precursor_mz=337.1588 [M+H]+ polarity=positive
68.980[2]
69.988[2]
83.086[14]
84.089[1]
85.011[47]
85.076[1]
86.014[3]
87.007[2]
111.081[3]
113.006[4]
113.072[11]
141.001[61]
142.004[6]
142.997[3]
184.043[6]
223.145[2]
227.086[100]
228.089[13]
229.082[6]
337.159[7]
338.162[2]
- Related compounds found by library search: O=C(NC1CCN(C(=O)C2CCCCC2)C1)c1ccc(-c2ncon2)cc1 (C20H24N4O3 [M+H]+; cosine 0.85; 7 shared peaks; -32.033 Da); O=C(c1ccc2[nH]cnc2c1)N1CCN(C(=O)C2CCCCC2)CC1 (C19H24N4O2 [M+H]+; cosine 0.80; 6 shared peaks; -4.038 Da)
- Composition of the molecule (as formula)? C17H24N2O3S
- Key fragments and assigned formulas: 227.086 C10H15N2O2S+; 141.001 C6H5O2S+; 113.072 C5H9N2O+; 85.011 C4H5S+; 83.086 C6H11+
- Annotated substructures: amide; thioether; piperazine; furan
- Structure, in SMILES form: CSc1ccc(C(=O)N2CCN(C(=O)CC3CCCC3)CC2)o1
- What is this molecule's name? 2-cyclopentyl-1-{4-[5-(methylsulfanyl)furan-2-carbonyl]piperazin-1-yl}ethan-1-one
- Which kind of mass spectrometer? Bruker timsTOF Pro 2
- CE: stepped 20/40/60 eV
- CCS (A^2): 187.3
